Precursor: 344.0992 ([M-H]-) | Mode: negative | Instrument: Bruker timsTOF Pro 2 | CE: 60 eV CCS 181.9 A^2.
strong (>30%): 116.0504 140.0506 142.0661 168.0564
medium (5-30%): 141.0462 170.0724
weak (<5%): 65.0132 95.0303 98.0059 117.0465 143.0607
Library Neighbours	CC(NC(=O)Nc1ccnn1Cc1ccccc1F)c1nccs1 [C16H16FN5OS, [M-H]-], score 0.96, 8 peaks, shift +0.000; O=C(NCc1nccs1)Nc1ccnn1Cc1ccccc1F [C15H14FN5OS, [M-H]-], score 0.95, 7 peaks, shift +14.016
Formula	C16H16FN5OS
Smiles	Cc1csc(CNC(=O)Nc2ccnn2Cc2ccccc2F)n1
Name	1-{1-[(2-fluorophenyl)methyl]-1H-pyrazol-5-yl}-3-[(4-methyl-1,3-thiazol-2-yl)methyl]urea
